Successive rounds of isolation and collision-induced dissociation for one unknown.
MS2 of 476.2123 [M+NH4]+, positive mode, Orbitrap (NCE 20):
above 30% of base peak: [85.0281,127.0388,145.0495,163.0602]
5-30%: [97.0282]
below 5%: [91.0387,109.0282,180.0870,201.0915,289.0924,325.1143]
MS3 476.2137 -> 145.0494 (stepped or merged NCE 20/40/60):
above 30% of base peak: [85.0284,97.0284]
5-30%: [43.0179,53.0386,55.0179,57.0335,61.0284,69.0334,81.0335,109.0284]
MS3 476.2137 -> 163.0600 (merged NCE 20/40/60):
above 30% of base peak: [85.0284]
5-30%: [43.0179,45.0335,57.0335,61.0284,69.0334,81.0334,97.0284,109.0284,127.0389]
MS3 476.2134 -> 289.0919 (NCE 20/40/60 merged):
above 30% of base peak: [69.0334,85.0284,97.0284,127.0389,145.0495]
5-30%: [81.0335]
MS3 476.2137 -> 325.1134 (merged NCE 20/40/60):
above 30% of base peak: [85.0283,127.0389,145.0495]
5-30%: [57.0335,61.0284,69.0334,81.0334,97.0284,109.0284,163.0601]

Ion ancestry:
C21H34NO11+ -(C15H25NO7)-> C6H9O4+
C21H34NO11+ -(C15H23NO6)-> C6H11O5+
C21H34NO11+ -(C9H17NO3)-> C12H17O8+
C21H34NO11+ -(C9H13NO)-> C12H21O10+
Question: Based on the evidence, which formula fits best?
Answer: C21H30O11
Question: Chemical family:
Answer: Organic oxygen compounds > Organooxygen compounds > Carbohydrates and carbohydrate conjugates
Question: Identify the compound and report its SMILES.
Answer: C=CCc1ccc(OC2OC(COC3OC(CO)C(O)C(O)C3O)C(O)C(O)C2O)cc1
